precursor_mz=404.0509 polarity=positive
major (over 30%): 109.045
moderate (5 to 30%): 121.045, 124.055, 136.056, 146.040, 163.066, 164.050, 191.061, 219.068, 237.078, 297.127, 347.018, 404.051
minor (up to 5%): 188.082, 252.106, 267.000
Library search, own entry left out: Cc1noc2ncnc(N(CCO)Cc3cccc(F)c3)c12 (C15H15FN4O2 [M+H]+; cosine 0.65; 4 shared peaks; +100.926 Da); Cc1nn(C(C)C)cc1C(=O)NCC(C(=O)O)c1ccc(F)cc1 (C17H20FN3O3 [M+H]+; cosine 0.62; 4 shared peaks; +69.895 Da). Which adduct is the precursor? [M+H]+. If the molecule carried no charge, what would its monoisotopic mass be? 403.0444. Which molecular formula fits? C17H15BrFN5O. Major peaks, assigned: 219.068 C10H8FN4O+; 109.045 C7H6F+. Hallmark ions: 109.045 = fluorobenzyl. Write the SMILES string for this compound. Cc1ccc(NC(=O)c2nnn(Cc3ccc(F)cc3)c2N)c(Br)c1. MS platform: Orbitrap ID-X. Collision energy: merged NCE 15/20/60.
